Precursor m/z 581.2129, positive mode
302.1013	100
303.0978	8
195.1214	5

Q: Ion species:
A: [2M+Na]+
Q: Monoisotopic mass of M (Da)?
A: 279.1107
Q: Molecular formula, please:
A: C14H17NO5
Q: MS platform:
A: Bruker timsTOF Pro 2
Q: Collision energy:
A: 40 eV
Q: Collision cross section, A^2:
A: 230.4
